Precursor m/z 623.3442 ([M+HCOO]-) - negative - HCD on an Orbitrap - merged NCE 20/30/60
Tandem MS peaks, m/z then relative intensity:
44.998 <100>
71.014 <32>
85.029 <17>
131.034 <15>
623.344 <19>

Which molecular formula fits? C32H50O9
Q: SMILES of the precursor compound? CC1CCC2(OC1)OC1CC3C4CC=C5CC(O)CC(OC6OCC(O)C(O)C6O)C5(C)C4CCC3(C)C1(O)C2C
